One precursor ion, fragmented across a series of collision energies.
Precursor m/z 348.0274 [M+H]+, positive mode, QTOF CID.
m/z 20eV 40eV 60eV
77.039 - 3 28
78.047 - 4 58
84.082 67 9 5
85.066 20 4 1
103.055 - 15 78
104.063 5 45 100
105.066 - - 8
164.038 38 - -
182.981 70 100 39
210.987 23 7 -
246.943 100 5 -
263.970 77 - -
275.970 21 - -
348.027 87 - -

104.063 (C8H8+) becomes the base peak at high energy, while 246.943 (C8H8BrO2S+) holds that role at low energy.
{"formula": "C13H18BrNO3S", "smiles": "Cc1cc(S(=O)(=O)NCC2CCCO2)c(C)cc1Br"}
